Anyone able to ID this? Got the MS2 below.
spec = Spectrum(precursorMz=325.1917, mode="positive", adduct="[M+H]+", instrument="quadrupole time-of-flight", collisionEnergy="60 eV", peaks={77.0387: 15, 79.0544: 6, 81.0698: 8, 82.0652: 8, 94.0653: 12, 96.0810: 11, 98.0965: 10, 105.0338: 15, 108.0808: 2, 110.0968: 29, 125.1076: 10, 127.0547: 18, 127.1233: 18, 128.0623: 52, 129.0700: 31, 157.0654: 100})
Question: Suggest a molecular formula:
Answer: C20H24N2O2
Question: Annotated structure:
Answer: O=C(CCc1ccc(-c2ccccc2)o1)N1CCC2CNCC2C1
